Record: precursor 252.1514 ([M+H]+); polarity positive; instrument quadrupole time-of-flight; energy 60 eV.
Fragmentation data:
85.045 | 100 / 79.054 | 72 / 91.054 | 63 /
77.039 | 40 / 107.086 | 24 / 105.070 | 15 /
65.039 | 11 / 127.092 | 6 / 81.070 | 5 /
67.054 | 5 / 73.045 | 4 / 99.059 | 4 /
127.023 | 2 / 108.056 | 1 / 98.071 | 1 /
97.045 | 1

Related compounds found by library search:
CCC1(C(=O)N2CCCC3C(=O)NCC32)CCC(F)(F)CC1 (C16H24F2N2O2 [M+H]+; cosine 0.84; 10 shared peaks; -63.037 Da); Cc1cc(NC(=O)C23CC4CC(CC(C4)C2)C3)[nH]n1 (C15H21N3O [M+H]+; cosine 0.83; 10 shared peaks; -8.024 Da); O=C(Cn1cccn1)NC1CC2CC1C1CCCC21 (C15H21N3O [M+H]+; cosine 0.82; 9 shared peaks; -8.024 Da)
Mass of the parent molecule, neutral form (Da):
251.1434
What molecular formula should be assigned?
C13H18FN3O
Identify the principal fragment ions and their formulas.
91.054 C7H7+, 85.045 C5H6F+, 79.054 C6H7+
Report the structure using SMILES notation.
Cc1cc(NC(=O)C23CCC(F)(CC2)CC3)[nH]n1
So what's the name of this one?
4-fluoro-N-(3-methyl-1H-pyrazol-5-yl)bicyclo[2.2.2]octane-1-carboxamide
